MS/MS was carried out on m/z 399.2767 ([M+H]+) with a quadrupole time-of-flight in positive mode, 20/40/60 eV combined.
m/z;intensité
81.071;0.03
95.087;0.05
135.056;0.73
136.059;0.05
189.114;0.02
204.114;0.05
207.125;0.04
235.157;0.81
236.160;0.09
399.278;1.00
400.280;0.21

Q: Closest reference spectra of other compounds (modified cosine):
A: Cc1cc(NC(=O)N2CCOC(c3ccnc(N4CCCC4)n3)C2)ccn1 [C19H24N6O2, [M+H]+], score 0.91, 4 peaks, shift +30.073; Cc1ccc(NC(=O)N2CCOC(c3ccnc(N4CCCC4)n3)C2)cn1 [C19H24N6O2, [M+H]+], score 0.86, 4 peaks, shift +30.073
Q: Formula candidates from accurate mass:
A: C20H35FN4O3 (+0.3 ppm), C18H37F3N4S (+0.8 ppm), C23H34N4O2 (+3.1 ppm); 39 CHNOPSFCl formulas within 10 ppm
Q: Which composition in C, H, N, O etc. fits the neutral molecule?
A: C23H34N4O2
Q: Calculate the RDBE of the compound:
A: 9
Q: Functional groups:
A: amide; pyrrolidine; pyrazole
Q: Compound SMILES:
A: CN(C(=O)C1CCC(C2CCC2)CC1)C1CCN(C(=O)c2cc3n(n2)CCC3)C1
